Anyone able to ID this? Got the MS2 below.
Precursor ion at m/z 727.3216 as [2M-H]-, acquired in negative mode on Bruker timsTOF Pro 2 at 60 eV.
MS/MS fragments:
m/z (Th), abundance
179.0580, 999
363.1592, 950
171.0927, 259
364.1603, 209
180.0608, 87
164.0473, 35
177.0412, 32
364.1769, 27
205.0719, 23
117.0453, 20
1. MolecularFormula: C19H20N6O2
2. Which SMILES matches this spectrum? Cn1c(N2CCC(c3nc4ccccc4[nH]3)CC2)c(C#N)c(=O)n(C)c1=O
